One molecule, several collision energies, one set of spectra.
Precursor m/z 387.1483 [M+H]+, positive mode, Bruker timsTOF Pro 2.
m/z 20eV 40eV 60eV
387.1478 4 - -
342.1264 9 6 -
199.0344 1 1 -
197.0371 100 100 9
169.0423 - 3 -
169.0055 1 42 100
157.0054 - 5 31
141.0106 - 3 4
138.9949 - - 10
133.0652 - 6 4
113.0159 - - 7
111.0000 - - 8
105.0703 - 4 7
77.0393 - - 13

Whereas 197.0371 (C10H10ClO2+) is the most intense fragment under gentle conditions, 169.0055 (C8H6ClO2+) prevails under harsh ones.
FRAGMENTS: 197.0371 C10H10ClO2+; 169.0055 C8H6ClO2+; 157.0054 C7H6ClO2+; 138.9949 C7H4ClO+; 77.0393 C6H5+
FORMULA: C21H23ClN2O3
SMILES: CC1CC(C(N)=O)c2ccccc2N1Cc1cc(Cl)c2c(c1)OCCCO2
